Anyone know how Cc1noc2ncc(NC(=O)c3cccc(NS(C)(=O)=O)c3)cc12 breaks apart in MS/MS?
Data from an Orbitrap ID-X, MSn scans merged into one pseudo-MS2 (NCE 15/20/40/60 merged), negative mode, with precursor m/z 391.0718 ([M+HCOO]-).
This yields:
160.0149   16; 208.0513   7; 224.0463   7; 238.0620   6; 251.0573   5; 266.0807   6; 330.0427   8; 345.0661   100
